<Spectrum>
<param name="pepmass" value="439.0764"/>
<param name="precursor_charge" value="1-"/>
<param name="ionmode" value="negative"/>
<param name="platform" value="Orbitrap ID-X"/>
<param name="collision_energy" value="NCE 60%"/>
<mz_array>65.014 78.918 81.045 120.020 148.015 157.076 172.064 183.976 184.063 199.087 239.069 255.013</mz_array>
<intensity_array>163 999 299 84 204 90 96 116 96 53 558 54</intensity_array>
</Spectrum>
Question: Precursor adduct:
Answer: [M-H]-
Question: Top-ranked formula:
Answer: C21H21BrN4O2
Question: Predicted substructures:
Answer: amide; benzene ring; pyrazole; aryl bromide
Question: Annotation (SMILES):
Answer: Cc1cc(Br)ccc1NC(=O)CN(C)C(=O)c1cc(Cc2ccccc2)[nH]n1
